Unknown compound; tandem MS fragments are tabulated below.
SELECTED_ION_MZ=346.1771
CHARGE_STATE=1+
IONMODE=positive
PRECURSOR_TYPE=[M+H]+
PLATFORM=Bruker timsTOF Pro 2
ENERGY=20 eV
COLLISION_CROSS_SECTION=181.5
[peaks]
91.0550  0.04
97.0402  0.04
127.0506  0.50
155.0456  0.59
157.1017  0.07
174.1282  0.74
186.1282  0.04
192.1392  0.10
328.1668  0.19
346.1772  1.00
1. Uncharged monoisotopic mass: 345.1689
2. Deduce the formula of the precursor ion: C18H24N3O4+
3. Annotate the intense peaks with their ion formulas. 174.1282 C12H16N+; 155.0456 C6H7N2O3+; 127.0506 C5H7N2O2+
4. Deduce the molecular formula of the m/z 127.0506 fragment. C5H7N2O2+
5. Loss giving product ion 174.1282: C6H8N2O4
6. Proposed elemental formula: C18H23N3O4
7. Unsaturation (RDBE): 9
8. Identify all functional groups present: amide, alcohol, benzene ring, piperidine
9. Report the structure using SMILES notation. Cc1noc(COCC(=O)N2CCCC(CO)(c3ccccc3)C2)n1
